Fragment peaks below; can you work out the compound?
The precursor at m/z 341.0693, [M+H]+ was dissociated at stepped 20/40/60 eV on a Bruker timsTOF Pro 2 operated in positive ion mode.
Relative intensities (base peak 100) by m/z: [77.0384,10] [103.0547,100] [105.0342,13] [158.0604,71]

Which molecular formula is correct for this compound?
C14H11F3N4OS
Proposed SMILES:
Cn1c(SCc2ncc(-c3ccccc3)o2)nnc1C(F)(F)F
